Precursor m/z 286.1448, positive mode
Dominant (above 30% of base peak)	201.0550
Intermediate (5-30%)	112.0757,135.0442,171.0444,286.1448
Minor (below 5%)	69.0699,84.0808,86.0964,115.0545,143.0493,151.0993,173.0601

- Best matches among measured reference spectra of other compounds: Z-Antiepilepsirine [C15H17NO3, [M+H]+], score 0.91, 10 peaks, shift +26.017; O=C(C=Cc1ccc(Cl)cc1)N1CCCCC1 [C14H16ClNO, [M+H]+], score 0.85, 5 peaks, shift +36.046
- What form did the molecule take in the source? [M+H]+
- Assigned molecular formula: C17H19NO3
- Which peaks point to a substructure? 84.0808 = tetrahydropyridinium (piperidine type)
- Can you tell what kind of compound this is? Alkaloids and derivatives
- What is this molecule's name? piperine
- Please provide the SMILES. C1CCN(C(=O)C=CC=Cc2ccc3c(c2)OCO3)CC1
- Known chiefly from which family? Piperaceae
- Instrument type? Orbitrap ID-X
- Collision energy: NCE 30%
